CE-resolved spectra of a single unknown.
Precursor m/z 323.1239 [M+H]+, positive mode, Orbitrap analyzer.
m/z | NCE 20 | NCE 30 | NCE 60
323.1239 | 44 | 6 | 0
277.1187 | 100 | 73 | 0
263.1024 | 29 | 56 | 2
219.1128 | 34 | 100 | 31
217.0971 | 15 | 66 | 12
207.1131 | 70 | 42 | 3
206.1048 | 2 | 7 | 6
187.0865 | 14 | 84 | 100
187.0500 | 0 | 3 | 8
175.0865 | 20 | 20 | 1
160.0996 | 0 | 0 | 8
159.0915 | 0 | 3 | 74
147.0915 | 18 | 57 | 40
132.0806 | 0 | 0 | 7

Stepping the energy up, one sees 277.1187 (C14H17N2O4+) lose its lead to 187.0865 (C11H11N2O+).
1. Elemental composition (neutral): C15H18N2O6
2. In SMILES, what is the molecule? COC(=O)N1CCCc2cc(NC(=O)COCC(=O)O)ccc21
